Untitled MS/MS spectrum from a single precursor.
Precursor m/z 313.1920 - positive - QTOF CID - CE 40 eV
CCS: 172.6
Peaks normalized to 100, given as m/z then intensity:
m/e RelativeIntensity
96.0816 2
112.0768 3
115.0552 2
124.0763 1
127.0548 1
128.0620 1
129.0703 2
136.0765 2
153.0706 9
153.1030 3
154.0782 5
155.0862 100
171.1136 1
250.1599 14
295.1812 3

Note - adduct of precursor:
[M+H]+
Candidate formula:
C19H24N2O2
Propose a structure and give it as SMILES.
NC(=O)CC1(O)CCCN(CCc2ccc3ccccc3c2)C1
